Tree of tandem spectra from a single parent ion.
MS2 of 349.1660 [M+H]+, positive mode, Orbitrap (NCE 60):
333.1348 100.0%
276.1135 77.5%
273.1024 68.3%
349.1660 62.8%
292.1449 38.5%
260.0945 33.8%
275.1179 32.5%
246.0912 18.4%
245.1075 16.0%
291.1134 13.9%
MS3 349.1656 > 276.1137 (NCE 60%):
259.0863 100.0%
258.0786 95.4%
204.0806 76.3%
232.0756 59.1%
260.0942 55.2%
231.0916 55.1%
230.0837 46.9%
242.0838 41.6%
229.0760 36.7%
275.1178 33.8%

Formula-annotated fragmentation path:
C20H21N4O2+ -(C3H7NO)-> C17H14N3O+
{"formula": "C20H20N4O2", "class": "Organoheterocyclic compounds > Pyridines and derivatives > Bipyridines and oligopyridines", "smiles": "CCc1c(-c2ccc(C(=O)NC)nc2)cnc(N)c1-c1ccc(O)cc1"}
